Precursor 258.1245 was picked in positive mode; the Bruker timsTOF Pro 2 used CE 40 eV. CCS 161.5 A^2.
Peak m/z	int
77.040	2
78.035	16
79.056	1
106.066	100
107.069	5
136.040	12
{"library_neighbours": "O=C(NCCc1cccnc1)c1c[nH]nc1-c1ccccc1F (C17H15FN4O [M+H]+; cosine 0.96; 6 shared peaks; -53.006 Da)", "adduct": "[M+H]+", "formula": "C14H15N3O2", "fragments": "136.040 C7H6NO2+; 106.066 C7H8N+; 78.035 C5H4N+", "smiles": "CC(NC(=O)c1cc(C2CC2)on1)c1ccccn1", "name": "5-cyclopropyl-N-[1-(pyridin-2-yl)ethyl]-1,2-oxazole-3-carboxamide"}
